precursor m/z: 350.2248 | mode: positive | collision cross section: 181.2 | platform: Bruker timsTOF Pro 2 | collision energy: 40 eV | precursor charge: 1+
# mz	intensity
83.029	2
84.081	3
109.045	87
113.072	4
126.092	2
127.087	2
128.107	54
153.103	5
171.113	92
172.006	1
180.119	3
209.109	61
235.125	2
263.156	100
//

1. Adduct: [M+H]+
2. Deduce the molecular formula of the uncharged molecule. C19H28FN3O2
3. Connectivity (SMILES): CC(CN1CCOCC1)NC(=O)N(Cc1ccccc1F)C1CCC1
4. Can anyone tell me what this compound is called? 1-cyclobutyl-1-[(2-fluorophenyl)methyl]-3-[1-(morpholin-4-yl)propan-2-yl]urea
